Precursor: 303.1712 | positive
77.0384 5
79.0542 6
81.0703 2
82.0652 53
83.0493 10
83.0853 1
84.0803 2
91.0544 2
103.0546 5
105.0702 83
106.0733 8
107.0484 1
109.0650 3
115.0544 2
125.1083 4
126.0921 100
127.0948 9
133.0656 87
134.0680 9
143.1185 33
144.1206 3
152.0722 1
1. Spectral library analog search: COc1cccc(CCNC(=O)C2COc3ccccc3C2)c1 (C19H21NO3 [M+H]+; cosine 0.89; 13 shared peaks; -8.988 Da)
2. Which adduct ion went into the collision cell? [M+H]+
3. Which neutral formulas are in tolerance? C17H22N2O3 (+2.9 ppm), C11H24F2N2O5 (-4.6 ppm), C15H19FN6 (-5.3 ppm), C17H25ClF2 (+8.7 ppm); 22 CHNOPSFCl formulas within 10 ppm
4. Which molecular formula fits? C17H22N2O3
5. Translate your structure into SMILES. NC(=O)CC1CCN(C(=O)C2COc3ccccc3C2)CC1
6. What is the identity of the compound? 2-[1-(3,4-dihydro-2H-1-benzopyran-3-carbonyl)piperidin-4-yl]acetamide
7. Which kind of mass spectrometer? Bruker timsTOF Pro 2
8. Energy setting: 40 eV
9. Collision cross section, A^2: 170.1
